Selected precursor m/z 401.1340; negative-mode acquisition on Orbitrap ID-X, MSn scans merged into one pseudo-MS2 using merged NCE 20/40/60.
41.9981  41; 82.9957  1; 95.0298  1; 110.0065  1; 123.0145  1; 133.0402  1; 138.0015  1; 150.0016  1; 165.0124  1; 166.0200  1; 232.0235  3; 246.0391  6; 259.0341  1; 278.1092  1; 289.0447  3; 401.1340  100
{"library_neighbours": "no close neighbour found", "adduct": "[M-H]-", "formula": "C21H23FN2O3S", "fragments": "289.0447 C14H10FN2O2S-, 246.0391 C13H9FNOS-, 41.9981 CNO-", "rdbe": "11", "groups": "amide, benzene ring, thiophene, aryl fluoride", "smiles": "Cc1cc(NC(=O)c2cccc(F)c2)sc1C(=O)N1CC(C2CCOCC2)C1"}
